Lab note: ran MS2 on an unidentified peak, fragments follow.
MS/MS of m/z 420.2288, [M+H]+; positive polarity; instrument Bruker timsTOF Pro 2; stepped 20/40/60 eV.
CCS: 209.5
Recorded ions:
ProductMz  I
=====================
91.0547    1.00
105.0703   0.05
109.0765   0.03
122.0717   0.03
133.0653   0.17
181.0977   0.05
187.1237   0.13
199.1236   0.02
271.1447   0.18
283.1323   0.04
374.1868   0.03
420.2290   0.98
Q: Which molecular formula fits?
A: C25H29N3O3
Q: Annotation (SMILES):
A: CCOC(=O)C(NC(=O)c1cccc(C)c1C)c1c(C)nn(Cc2ccccc2)c1C
